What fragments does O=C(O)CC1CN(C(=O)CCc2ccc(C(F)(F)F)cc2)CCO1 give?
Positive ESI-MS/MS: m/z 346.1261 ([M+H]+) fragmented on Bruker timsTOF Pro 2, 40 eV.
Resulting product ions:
173.058 | 100 "C9H8F3+"; 128.072 | 68 "C6H10NO2+"; 153.052 | 53; 86.061 | 43 "C4H8NO+";
133.046 | 30; 146.082 | 14 "C6H12NO3+"; 100.076 | 10 "C5H10NO+"; 110.061 | 7 "C6H8NO+";
85.029 | 7 "C4H5O2+"; 159.042 | 7 "C8H6F3+"; 82.065 | 4 "C5H8N+"
CCS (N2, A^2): 168.5
